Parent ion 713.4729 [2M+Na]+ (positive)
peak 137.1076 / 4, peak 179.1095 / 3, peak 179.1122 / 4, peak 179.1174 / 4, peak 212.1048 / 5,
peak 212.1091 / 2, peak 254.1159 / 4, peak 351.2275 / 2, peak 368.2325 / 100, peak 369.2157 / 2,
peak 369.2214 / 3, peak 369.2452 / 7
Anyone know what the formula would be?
C20H31N3O2
Best-matching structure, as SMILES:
CN1CCCN(C(=O)CC2(O)CCCN(Cc3ccccc3)C2)CC1
Which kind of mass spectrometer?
Bruker timsTOF Pro 2
Which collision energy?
60 eV
CCS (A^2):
270.4
